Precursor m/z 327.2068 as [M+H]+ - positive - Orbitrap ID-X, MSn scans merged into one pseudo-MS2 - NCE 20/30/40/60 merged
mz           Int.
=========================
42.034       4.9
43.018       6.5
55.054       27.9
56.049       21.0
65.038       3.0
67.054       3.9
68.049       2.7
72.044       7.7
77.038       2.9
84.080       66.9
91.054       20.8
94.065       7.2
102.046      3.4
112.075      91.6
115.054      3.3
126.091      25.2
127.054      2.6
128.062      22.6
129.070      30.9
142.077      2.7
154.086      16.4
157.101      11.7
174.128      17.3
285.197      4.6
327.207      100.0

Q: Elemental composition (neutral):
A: C20H26N2O2
Q: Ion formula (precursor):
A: C20H27N2O2+
Q: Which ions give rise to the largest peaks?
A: 129.070 C10H9+, 128.062 C10H8+, 126.091 C7H12NO+, 112.075 C6H10NO+, 91.054 C7H7+, 84.080 C5H10N+, 56.049 C3H6N+, 55.054 C4H7+
Q: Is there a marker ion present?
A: 91.054 = benzyl/tropylium, 84.080 = tetrahydropyridinium (piperidine type)
Q: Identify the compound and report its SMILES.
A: CC(=O)N1CCC(C(=O)N2CC3(CC(c4ccccc4)C3)C2)CC1
